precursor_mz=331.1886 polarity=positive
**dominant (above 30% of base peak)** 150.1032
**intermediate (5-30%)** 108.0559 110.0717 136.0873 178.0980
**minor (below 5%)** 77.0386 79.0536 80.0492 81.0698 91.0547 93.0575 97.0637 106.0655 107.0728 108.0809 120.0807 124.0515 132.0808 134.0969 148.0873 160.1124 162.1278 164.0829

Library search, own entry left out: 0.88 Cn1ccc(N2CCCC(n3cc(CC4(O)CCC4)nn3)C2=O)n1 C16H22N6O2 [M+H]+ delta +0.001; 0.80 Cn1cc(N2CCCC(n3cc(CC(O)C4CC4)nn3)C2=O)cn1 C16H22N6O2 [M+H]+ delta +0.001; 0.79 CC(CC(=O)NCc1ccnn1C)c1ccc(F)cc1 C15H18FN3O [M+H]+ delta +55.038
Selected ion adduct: [M+H]+
Formula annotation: C16H22N6O2
What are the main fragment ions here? 178.0980 C9H12N3O+; 150.1032 C8H12N3+; 110.0717 C5H8N3+
Write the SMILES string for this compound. Cn1cc(N2CCCC(n3cc(CC4(O)CCC4)nn3)C2=O)cn1
Which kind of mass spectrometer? Bruker timsTOF Pro 2
Collision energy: 40 eV
CCS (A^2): 185.1
